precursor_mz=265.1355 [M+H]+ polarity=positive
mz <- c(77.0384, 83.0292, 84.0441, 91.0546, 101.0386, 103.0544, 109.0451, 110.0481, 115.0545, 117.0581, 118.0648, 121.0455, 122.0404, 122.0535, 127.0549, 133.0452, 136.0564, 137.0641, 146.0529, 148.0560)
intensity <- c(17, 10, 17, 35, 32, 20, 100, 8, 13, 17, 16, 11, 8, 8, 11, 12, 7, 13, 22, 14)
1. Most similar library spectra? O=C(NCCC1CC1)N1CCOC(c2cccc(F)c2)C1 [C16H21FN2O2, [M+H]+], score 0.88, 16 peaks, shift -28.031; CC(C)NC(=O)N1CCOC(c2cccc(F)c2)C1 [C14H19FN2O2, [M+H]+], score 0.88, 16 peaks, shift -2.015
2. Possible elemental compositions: C16H21ClO (+0.5 ppm), C11H18F2N2O3 (-1.2 ppm), C14H17FN2O2 (+3.1 ppm), C17H16N2O (+7.4 ppm), C11H21FN2O2S (-9.7 ppm); 14 CHNOPSFCl formulas within 10 ppm
3. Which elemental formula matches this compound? C14H17FN2O2
4. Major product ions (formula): 146.0529 C10H7F+; 109.0451 C7H6F+; 103.0544 C8H7+; 101.0386 C8H5+; 91.0546 C7H7+
5. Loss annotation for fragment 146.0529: C4H11N2O2
6. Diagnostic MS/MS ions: 109.0451 = fluorobenzyl; 91.0546 = benzyl/tropylium; 77.0384 = phenyl
7. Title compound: 1-[2-(2-fluorophenyl)morpholine-4-carbonyl]cyclopropan-1-amine
8. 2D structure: NC1(C(=O)N2CCOC(c3ccccc3F)C2)CC1
9. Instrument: Bruker timsTOF Pro 2
10. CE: 60 eV
11. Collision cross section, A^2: 157.6
